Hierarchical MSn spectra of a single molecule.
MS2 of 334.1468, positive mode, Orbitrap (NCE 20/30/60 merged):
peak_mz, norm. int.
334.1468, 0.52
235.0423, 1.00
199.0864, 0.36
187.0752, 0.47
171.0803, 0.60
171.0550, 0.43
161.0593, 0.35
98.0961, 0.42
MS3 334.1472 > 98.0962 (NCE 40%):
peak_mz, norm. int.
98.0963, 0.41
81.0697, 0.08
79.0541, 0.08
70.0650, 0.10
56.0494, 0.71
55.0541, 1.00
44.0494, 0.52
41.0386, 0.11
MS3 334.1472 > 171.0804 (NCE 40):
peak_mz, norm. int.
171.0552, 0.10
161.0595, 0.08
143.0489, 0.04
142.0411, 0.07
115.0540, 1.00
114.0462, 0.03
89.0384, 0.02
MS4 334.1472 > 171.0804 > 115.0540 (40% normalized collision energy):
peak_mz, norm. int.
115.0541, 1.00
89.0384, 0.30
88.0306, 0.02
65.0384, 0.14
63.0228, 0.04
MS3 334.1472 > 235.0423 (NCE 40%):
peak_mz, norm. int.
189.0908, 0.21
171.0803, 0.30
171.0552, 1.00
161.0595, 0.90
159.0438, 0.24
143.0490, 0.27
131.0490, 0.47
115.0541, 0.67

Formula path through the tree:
C18H24NO3S+ -(C12H12O3S)-> C6H12N+
C18H24NO3S+ -(C6H13NO2S)-> C12H11O+ -(C3H4O)-> C9H7+
C18H24NO3S+ -(C6H13N)-> C12H11O3S+
Which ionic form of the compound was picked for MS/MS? [M+H]+
MolecularFormula: C18H23NO3S
Identity: 1-(6-ethoxynaphthalen-2-yl)sulfonylazepane
Please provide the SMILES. C1CCCCCN1S(=O)(=O)c1ccc2cc(OCC)ccc2c1
